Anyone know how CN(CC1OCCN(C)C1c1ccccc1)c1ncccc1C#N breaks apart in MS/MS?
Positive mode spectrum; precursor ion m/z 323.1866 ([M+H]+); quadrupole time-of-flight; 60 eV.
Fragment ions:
76.019 (6, C5H2N+), 78.035 (27, C5H4N+), 92.050 (11, C6H6N+), 103.030 (35, C6H3N2+), 105.045 (62, C6H5N2+), 117.045 (10, C7H5N2+), 118.053 (9, C7H6N2+), 119.061 (36, C7H7N2+), 120.056 (28, C6H6N3+), 129.045 (12, C8H5N2+), 146.072 (100, C8H8N3+)
Collision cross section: 172.8
